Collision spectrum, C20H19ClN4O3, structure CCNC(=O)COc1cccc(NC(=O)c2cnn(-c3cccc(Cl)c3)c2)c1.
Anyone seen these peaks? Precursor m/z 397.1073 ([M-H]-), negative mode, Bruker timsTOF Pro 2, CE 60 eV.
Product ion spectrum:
108.043 7
108.046 49 C6H6NO-
126.009 38
126.013 100
133.079 21
134.024 36 C7H4NO2-
135.092 19 C8H11N2-
150.011 18
161.070 3 C9H9N2O-
175.004 9
177.020 12
177.023 43 C9H6ClN2-
CCS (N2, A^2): 205.2
